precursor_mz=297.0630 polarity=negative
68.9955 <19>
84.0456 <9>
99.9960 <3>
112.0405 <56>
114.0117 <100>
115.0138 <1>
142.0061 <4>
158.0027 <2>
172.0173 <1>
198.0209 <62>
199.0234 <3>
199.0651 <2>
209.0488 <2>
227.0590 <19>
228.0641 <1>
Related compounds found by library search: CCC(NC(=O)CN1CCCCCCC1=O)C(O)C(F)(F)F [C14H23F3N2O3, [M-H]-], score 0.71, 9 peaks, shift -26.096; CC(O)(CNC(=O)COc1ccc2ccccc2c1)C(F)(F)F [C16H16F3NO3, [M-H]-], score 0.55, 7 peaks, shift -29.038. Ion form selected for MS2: [M-H]-. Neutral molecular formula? C11H14ClF3N2O2. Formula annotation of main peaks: 198.0209 C8H7ClN2O2-; 114.0117 C5H5ClN-; 112.0405 C5H6NO2-. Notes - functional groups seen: amide; alcohol; trifluoromethyl; aryl chloride. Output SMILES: CCC(NC(=O)c1cc(Cl)cn1C)C(O)C(F)(F)F. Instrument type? Bruker timsTOF Pro 2. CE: 40 eV. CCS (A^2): 159.4.
